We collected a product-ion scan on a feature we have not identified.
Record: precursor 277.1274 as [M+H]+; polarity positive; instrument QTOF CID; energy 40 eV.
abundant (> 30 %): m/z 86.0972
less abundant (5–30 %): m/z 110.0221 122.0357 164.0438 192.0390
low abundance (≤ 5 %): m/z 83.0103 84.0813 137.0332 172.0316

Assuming [M+H]+, what neutral mass results? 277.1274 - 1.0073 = 276.1201 Da.
19 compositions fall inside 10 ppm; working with C11H15F3N4O (+1.2 ppm; RDBE 5).
Assign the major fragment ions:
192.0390 C6H5F3N3O+, loss of C5H11N
164.0438 C5H5F3N3+, loss of C6H11NO
122.0357 C5H4N3O+, loss of C6H12F3N
86.0972 C5H12N+, loss of C6H4F3N3O
Possible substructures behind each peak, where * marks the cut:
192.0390 *C(=O)Nc1cnn(CC(F)(F)F)c1
164.0438 *Nc1cnn(CC(F)(F)F)c1
122.0357 *Cn1cc(NC(*)=O)cn1
86.0972 *N(CC)C1CC1
Here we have 3-cyclopropyl-3-ethyl-1-[1-(2,2,2-trifluoroethyl)-1H-pyrazol-4-yl]urea, C11H15F3N4O, whose SMILES is CCN(C(=O)Nc1cnn(CC(F)(F)F)c1)C1CC1.
